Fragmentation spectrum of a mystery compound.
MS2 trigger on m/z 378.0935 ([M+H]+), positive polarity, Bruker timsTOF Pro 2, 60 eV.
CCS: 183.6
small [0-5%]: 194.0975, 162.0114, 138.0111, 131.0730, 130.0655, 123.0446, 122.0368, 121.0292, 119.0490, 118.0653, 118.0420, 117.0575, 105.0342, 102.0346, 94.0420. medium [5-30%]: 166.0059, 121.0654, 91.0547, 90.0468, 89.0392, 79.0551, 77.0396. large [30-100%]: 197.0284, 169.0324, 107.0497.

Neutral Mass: 377.0852
Precursor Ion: C19H21ClNO3S+
Fragments: 197.0284 C9H9O3S+; 169.0324 C8H9O2S+; 166.0059 C8H5ClNO+; 90.0468 C7H6+; 77.0396 C6H5+
Diagnostic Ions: 91.0547 = benzyl/tropylium; 77.0396 = phenyl
Formula: C19H20ClNO3S
Rdbe: 10
Groups: amide, benzene ring, aryl chloride
Smiles: Cc1ccc(S(C)(=O)=O)cc1C(=O)N1CCCCc2cc(Cl)ccc21
